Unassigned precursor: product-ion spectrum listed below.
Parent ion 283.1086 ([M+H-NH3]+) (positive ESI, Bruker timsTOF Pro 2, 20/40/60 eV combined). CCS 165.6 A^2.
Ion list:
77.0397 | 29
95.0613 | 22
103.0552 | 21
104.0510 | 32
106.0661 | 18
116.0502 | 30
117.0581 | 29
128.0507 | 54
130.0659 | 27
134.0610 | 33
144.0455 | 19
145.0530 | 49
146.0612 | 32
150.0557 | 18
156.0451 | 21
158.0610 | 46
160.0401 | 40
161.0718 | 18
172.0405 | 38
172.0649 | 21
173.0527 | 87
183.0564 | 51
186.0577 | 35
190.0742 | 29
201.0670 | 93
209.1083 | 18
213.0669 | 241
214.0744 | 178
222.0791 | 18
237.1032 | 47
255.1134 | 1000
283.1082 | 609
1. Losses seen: CO (carbon monoxide) to 255.1134
2. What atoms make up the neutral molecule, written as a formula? C16H17N3O3
3. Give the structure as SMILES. C1(Cc2nc(C(=O)Nc3cccc(C)c3C(N)=O)co2)CC1
